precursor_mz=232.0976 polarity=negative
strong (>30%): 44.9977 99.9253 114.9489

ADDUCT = [M-H]-
CANDIDATE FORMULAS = C11H17F2NS (-0.4 ppm), C13H15NO3 (-1.4 ppm), C8H16ClN5O (+2.3 ppm), C7H16N5O2P (+3.1 ppm); 6 CHNOPSFCl formulas within 5 ppm
FORMULA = C13H15NO3
SMILES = CC(c1ccccc1)N1CC(C(=O)O)CC1=O
INSTRUMENT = Orbitrap ID-X
COLLISION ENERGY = NCE 60
